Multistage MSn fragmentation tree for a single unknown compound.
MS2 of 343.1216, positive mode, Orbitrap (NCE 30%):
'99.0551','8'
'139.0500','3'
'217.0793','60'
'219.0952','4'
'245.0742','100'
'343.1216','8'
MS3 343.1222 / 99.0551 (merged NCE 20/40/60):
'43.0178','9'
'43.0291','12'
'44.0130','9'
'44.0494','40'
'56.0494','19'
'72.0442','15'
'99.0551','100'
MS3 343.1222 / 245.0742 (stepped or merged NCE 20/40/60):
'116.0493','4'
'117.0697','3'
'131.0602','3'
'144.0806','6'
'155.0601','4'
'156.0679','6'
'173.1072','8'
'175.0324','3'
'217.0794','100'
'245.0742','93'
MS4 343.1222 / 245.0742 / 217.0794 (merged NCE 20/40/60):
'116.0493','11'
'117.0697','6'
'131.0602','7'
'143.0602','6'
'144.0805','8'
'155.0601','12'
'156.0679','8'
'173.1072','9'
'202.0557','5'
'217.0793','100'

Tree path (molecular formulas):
C17H19N4O2S+, minus C13H12N2OS gives C4H7N2O+
C17H19N4O2S+, minus C4H6N2O gives C13H13N2OS+, minus CO gives C12H13N2S+
- Adduct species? [M+H]+
- Neutral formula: C17H18N4O2S
- Structure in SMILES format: c1(C)cc(NC(=O)CSc2nc3c(cc2C#N)CCCCC3)no1
